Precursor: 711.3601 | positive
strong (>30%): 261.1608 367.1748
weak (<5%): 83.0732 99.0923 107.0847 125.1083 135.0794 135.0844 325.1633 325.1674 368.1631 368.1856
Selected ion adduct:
[2M+Na]+
What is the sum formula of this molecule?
C18H24N4O3
Can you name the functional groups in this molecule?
amide, tertiary amine, benzene ring, piperazine
Resolved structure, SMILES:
Cc1ccc(OC(C)C(=O)N2CCN(Cc3noc(C)n3)CC2)cc1
Which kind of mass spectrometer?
Bruker timsTOF Pro 2
CE:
20/40/60 eV combined
Collision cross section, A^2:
276.9
